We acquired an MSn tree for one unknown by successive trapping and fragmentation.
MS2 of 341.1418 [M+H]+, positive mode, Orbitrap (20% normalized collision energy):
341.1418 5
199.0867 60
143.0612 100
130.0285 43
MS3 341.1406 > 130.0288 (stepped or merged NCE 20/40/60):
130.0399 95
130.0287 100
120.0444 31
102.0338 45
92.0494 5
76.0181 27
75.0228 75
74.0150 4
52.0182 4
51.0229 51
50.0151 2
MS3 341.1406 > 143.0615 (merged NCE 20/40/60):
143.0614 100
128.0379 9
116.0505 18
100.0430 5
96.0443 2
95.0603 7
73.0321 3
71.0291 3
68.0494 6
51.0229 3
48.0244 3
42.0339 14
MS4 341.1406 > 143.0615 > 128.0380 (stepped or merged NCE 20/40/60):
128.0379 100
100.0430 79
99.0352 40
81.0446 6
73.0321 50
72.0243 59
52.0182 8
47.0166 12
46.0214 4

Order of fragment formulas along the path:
C18H18FN4O2+ -(C10H14FN3O)-> C8H4NO+
C18H18FN4O2+ -(C12H10N2O)-> C6H8FN2O+ -(CH3)-> C5H5FN2O+
Deduce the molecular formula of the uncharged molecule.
C18H17FN4O2
SMILES:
CCc1ncnc(OC2CCN(C(=O)c3cccc(C#N)c3)C2)c1F
